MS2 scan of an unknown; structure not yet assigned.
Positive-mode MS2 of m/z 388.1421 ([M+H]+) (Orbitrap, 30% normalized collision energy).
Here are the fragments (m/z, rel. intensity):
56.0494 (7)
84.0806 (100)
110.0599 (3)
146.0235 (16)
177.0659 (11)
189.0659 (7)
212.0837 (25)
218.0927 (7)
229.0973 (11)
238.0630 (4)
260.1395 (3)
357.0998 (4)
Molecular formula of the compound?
C20H22ClN3O3
Inferred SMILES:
CNC(=O)c1cccc(NC(=O)N2CCC(Oc3ccccc3Cl)CC2)c1
